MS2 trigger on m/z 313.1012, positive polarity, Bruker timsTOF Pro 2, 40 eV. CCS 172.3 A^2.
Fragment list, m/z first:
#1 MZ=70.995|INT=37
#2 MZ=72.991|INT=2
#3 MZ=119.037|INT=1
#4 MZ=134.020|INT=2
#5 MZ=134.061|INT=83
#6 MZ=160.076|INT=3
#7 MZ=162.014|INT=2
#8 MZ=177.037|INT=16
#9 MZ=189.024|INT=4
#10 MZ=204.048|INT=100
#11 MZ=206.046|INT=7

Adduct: [M+H]+
Formula: C17H16N2O2S
Groups: methoxy; benzene ring; pyridine; thiazole
Smiles: COc1ccc(-c2nc(COc3ccc(C)cn3)cs2)cc1
